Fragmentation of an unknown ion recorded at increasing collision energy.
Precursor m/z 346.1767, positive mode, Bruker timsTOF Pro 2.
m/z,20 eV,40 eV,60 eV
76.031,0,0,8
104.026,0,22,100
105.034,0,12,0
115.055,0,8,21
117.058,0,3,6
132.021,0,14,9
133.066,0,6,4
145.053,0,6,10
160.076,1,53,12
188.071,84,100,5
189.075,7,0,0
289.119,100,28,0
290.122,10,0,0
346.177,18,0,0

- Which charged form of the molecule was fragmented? [M+H]+
- Fragment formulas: 289.119 C15H17N2O4+; 188.071 C11H10NO2+; 160.076 C10H10NO+; 105.034 C7H5O+
- Suggest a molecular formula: C18H23N3O4
- Which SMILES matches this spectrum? CC(O)C(=O)N1CCN(C(=O)c2ccc(C(=O)NC3CC3)cc2)CC1
